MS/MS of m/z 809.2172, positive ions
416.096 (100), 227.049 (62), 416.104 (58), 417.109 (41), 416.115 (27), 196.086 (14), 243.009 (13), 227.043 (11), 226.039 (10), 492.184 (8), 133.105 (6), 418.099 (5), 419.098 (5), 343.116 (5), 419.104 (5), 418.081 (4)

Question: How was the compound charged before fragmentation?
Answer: [2M+Na]+
Question: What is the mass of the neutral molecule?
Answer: 393.1147
Question: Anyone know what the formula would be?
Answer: C21H19N3O3S
Question: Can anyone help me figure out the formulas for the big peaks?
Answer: 243.009 C11H8NaO3S+
Question: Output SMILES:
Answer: c12cc(OC)ccc1c(CSc1nnc(C)n1-c1ccc(C)cc1)cc(=O)o2
Question: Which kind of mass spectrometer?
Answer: Bruker timsTOF Pro 2
Question: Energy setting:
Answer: 60 eV
Question: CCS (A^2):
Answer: 281.6
